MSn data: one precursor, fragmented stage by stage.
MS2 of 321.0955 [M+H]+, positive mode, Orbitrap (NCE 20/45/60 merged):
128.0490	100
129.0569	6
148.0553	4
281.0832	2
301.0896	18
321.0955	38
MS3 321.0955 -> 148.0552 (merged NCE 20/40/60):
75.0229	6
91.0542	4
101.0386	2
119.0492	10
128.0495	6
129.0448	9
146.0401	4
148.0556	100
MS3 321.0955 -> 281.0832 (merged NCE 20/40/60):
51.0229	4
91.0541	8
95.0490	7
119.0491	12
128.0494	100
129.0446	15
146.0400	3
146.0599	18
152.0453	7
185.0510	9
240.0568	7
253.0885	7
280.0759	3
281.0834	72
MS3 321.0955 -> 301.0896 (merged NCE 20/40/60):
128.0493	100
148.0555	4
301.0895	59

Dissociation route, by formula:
C15H12F3N4O+ -(F2H2)-> C15H10FN4O+
C15H12F3N4O+ -(FH)-> C15H11F2N4O+
1. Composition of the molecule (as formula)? C15H11F3N4O
2. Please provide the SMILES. Cn1cc(NC(=O)c2ccc3ncccc3c2)c(C(F)(F)F)n1
